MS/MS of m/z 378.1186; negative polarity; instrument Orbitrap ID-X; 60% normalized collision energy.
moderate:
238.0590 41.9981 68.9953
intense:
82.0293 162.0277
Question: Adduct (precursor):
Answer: [M-H]-
Question: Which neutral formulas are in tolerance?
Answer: C9H18ClF4N9O (-0.1 ppm), C17H16F3N5O2 (+0.7 ppm), C12H19F6N5S (-1.7 ppm); 58 CHNOPSFCl formulas within 5 ppm
Question: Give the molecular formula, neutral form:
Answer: C17H16F3N5O2
Question: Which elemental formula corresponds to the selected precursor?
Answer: C17H15F3N5O2-
Question: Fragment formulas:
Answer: 238.0590 C11H7F3N3-; 162.0277 C5H3F3N3-; 82.0293 C4H4NO-
Question: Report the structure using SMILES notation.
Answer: O=C1CC(CNC(=O)c2cccc(Nc3nccc(C(F)(F)F)n3)c2)CN1
